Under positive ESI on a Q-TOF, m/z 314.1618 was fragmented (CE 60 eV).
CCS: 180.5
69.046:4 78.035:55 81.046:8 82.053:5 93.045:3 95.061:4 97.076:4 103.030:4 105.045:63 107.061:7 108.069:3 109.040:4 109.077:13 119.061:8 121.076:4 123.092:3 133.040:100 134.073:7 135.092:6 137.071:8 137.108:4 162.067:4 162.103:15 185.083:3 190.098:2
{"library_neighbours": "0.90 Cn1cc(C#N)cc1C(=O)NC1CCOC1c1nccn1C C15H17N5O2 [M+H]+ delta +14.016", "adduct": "[M+H]+", "candidate_formulas": "C16H19N5O2 (+2.1 ppm), C16H27NOS2 (+3.6 ppm), C15H24ClN3O2 (-3.8 ppm), C10H21F2N5O4 (-5.2 ppm); 28 CHNOPSFCl formulas within 10 ppm", "formula": "C16H19N5O2", "fragments": "162.103 C9H12N3+, 133.040 C7H5N2O+, 109.077 C6H9N2+, 105.045 C6H5N2+, 78.035 C5H4N+", "groups": "amide, nitrile, imidazole", "name": "4-cyano-N-[(2S,3S)-2-(1-ethyl-1H-imidazol-2-yl)oxolan-3-yl]-1-methyl-1H-pyrrole-2-carboxamide", "smiles": "CCn1ccnc1C1OCCC1NC(=O)c1cc(C#N)cn1C"}
